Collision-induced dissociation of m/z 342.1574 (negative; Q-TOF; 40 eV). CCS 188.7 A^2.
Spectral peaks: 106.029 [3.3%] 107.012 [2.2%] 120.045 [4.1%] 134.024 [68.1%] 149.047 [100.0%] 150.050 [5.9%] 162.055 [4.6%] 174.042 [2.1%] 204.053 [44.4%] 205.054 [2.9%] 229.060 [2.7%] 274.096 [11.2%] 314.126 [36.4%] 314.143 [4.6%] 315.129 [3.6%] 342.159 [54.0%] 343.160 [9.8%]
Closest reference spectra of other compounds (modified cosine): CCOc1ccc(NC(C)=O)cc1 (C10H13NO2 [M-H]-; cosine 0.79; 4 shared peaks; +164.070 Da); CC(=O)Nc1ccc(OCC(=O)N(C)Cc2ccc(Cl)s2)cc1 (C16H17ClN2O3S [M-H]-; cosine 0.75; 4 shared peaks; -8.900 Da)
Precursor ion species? [M-H]-
Which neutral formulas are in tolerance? C17H21N5O3 (+0.7 ppm), C16H26ClN3O3 (-4.6 ppm), C14H31Cl2N3S (+9.0 ppm); 43 CHNOPSFCl formulas within 10 ppm
What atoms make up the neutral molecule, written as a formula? C17H21N5O3
Top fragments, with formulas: 314.143 C16H18N4O3-; 314.126 C15H16N5O3-; 274.096 C12H12N5O3-; 204.053 C8H6N5O2-; 149.047 C6H5N4O-
Which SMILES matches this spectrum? O=c1c2[nH]nc(C(=O)N3CC4(CCC4)C3C3CCCO3)c2ncn1C
